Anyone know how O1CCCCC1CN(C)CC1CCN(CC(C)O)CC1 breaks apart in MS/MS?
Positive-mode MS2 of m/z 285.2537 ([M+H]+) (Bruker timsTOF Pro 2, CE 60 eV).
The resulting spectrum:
[68.0486, 0.02] (C4H6N+), [69.0694, 0.06] (C5H9+), [70.0645, 0.04] (C4H8N+), [79.0538, 0.03] (C6H7+), [81.0689, 0.02] (C6H9+), [88.0741, 0.02] (C4H10NO+), [98.0965, 1.00] (C6H12N+), [102.0914, 0.05] (C5H12NO+), [112.1114, 0.02] (C7H14N+), [138.1290, 0.04] (C9H16N+), [156.1386, 0.75] (C9H18NO+)
Collision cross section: 164.0
